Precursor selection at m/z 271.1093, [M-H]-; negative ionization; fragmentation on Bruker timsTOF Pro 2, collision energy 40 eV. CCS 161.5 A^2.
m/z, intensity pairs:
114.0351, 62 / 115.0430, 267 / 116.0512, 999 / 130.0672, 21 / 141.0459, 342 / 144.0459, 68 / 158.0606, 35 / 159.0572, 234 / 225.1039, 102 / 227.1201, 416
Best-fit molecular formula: C15H16N2O3. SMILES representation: O=C(O)C1CCN(C(=O)c2cccc3cc[nH]c23)CC1.
